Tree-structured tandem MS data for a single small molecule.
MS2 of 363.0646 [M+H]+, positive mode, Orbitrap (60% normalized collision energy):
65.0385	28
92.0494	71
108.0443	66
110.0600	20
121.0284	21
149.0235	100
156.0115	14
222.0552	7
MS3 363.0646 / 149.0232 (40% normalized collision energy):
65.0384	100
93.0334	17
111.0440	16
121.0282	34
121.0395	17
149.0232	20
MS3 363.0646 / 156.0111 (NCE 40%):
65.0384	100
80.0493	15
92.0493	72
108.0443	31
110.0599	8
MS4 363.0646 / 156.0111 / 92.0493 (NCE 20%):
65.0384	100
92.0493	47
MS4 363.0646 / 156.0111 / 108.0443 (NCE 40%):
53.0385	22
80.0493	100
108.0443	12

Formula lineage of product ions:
C16H15N2O6S+, minus C8H10N2O3S gives C8H5O3+
C16H15N2O6S+, minus C10H9NO4 gives C6H6NO2S+, minus O2S gives C6H6N+
C16H15N2O6S+, minus C10H9NO4 gives C6H6NO2S+, minus OS gives C6H6NO+
Formula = C16H14N2O6S
Class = Anilides
Name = Phthalylsulfacetamide
Smiles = CC(=O)NS(=O)(=O)c1ccc(NC(=O)c2ccccc2C(=O)O)cc1
